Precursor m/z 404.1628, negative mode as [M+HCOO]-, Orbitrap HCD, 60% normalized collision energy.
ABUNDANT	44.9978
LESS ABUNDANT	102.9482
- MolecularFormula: C19H22FN3O3
- Major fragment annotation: 44.9978 CHO2-
- Into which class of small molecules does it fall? Organoheterocyclic compounds > Quinolines and derivatives > Quinoline carboxylic acids
- Name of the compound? Enrofloxacin
- Connectivity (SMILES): O=C(O)c1cn(C2CC2)c2cc(N3CCN(CC)CC3)c(F)cc2c1=O
